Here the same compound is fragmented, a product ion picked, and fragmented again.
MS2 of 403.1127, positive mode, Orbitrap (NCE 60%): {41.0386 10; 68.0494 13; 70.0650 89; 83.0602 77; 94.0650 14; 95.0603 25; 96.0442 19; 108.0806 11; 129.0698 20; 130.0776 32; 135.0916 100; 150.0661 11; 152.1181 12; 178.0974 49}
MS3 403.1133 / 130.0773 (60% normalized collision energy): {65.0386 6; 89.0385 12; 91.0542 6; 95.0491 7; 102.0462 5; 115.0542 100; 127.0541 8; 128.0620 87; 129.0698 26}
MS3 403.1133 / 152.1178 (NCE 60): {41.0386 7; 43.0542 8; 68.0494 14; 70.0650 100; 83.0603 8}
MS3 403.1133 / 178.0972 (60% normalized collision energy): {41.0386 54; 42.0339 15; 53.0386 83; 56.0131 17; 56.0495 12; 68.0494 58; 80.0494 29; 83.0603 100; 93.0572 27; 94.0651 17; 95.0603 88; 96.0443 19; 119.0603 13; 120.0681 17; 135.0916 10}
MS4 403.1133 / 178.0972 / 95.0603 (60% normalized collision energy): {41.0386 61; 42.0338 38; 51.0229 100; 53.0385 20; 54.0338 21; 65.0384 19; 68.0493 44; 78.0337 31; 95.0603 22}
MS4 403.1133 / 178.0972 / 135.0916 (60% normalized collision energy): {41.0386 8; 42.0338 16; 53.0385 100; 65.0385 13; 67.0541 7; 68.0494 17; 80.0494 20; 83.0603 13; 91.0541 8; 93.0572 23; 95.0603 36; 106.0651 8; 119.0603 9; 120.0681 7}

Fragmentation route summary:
C19H24BrN4O+, minus C9H14BrN4O gives C10H10+
C19H24BrN4O+, minus C11H10BrNO gives C8H14N3+
C19H24BrN4O+, minus C10H12BrN gives C9H12N3O+, minus C4H5NO gives C5H7N2+
C19H24BrN4O+, minus C10H12BrN gives C9H12N3O+, minus CHNO gives C8H11N2+
1. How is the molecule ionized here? [M+H]+
2. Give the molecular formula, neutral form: C19H23BrN4O
3. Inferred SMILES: Cc1cnn(C2CCN(C(=O)NCC3(c4cccc(Br)c4)CC3)C2)c1
